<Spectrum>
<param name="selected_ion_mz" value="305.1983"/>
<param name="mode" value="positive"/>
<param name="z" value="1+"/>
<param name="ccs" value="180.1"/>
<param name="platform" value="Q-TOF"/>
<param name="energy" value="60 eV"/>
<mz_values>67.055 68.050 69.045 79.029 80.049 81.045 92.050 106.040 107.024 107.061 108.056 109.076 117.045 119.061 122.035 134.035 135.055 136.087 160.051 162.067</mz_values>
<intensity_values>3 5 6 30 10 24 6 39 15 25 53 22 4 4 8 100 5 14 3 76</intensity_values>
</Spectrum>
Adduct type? [M+H]+. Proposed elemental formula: C16H24N4O2. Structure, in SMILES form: COCCC1(CNC(=O)Nc2cnc(C3CC3)nc2)CCC1.
